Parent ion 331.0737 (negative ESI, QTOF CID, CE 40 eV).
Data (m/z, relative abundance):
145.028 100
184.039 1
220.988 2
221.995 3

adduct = [M-H]-
neutral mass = 332.0806
candidate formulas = C14H15F3N2O2S (+1.0 ppm), C13H26Cl2OS2 (+2.3 ppm), C19H18ClFS (+2.4 ppm), C18H15F2O2P (+9.6 ppm); 93 CHNOPSFCl formulas within 10 ppm
formula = C14H15F3N2O2S
precursor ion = C14H14F3N2O2S-
rdbe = 7
smiles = FC(F)(F)c1ccccc1CS(=O)(=O)N(C)C1(C#N)CCC1
